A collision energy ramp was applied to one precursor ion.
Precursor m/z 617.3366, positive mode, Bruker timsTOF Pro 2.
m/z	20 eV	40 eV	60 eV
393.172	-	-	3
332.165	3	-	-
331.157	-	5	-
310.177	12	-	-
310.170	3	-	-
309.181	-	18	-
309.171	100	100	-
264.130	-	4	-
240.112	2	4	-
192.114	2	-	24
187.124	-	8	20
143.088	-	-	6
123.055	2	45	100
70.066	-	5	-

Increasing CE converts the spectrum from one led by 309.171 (C18H21N4O+) to one led by 123.055 (C6H7N2O+).
Question: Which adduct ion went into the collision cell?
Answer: [2M+H]+
Question: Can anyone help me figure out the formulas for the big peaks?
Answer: 309.171 C18H21N4O+, 192.114 C10H14N3O+, 187.124 C12H15N2+, 123.055 C6H7N2O+
Question: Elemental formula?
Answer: C18H20N4O
Question: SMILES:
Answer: Cc1[nH]nc(C(=O)N2CCCC2C(C#N)c2ccccc2)c1C
